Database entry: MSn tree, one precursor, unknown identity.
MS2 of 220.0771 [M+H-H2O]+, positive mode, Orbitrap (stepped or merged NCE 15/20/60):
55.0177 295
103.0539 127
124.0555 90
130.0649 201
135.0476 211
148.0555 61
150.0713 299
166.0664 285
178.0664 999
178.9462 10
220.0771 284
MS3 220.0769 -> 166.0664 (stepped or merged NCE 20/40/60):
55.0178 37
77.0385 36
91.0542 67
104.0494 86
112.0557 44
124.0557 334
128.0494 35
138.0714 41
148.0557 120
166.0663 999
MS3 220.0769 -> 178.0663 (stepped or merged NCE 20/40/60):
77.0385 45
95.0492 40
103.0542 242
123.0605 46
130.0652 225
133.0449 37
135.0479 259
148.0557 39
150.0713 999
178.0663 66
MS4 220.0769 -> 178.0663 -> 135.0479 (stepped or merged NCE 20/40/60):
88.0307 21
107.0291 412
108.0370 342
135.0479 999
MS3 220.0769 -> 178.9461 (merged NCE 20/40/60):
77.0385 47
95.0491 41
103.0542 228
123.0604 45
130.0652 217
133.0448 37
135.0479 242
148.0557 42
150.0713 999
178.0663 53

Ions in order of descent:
C12H11FNO2+ -(C3H2O)-> C9H9FNO+
C12H11FNO2+ -(C2H2O)-> C10H9FNO+ -(C2H3O)-> C8H6FN+
- Neutral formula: C12H12FNO3
- Tentative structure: O=C(O)CCN1C(=O)CCc2cc(F)ccc21
